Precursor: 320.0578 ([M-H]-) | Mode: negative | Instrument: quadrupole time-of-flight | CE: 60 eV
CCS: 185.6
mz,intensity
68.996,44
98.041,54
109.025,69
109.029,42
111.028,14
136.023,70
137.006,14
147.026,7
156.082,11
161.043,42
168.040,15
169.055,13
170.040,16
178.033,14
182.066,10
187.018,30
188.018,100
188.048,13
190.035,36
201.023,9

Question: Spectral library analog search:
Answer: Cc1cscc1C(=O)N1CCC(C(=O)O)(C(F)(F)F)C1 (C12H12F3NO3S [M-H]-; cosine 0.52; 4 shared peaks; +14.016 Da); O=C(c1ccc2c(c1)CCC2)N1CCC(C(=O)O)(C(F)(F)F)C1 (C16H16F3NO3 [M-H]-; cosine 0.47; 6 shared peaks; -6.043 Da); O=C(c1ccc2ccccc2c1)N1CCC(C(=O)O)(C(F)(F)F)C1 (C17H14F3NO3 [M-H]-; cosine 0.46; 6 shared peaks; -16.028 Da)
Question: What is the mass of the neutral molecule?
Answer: 321.0646
Question: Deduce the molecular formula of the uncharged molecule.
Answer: C13H14F3NO3S
Question: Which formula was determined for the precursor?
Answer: C13H13F3NO3S-
Question: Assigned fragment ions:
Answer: 188.018 C10H6NOS-, 178.033 C6H6F2NO3-, 168.040 C6H7F3O2-, 109.025 C4H4F3-, 68.996 CF3-
Question: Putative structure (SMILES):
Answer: Cc1scc(C(=O)N2CCC(C(=O)O)(C(F)(F)F)C2)c1C
Question: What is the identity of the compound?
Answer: 1-(4,5-dimethylthiophene-3-carbonyl)-3-(trifluoromethyl)pyrrolidine-3-carboxylic acid
